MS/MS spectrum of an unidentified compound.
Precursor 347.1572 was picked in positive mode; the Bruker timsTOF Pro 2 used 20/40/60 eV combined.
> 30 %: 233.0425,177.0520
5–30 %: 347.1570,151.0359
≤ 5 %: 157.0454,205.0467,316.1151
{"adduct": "[M+H]+", "formula": "C19H20F2N2O2", "smiles": "CNC1CCN(C(=O)c2ccc(Oc3ccc(F)cc3F)cc2)CC1"}
